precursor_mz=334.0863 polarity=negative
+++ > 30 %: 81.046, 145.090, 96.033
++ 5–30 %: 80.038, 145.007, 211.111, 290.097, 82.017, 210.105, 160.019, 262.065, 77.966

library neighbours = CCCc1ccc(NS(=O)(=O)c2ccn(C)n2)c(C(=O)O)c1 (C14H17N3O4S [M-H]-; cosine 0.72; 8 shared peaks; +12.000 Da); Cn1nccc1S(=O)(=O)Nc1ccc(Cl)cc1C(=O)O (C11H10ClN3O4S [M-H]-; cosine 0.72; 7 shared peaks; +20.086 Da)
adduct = [M-H]-
candidate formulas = C15H17N3O4S (-1.2 ppm), C9H18N7O3PS (+1.9 ppm), C11H16F2N5O3P (-6.9 ppm), C18H19ClFNS (+7.5 ppm); 78 CHNOPSFCl formulas within 10 ppm
formula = C15H17N3O4S
groups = carboxylic acid, aniline nitrogen, sulfonamide, benzene ring, imidazole
smiles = Cn1cnc(S(=O)(=O)Nc2cc3c(cc2C(=O)O)CCCC3)c1
instrument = Bruker timsTOF Pro 2
collision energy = 60 eV
ccs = 174.2
